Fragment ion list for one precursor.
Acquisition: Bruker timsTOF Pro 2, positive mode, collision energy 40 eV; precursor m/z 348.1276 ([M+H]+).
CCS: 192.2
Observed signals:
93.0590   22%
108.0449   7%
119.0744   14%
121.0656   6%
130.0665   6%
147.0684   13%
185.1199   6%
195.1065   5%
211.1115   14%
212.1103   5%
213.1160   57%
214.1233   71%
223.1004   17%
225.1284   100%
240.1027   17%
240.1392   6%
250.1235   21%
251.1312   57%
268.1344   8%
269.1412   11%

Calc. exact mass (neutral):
347.1191
Formula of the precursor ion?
C18H22NO4S+
Which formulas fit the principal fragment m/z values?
269.1412 C17H19NO2+, 268.1344 C17H18NO2+, 250.1235 C17H16NO+, 240.1027 C15H14NO2+, 214.1233 C14H16NO+, 147.0684 C9H9NO+, 119.0744 C8H9N+, 108.0449 C6H6NO+
Give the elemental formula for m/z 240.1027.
C15H14NO2+
Precursor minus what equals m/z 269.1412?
CH3O2S
Proposed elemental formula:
C18H21NO4S
Sum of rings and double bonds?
9
Which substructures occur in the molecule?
amide, sulfone, benzene ring
Translate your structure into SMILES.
Cc1cc(C)cc(Oc2ccc(NC(=O)C(C)S(C)(=O)=O)cc2)c1
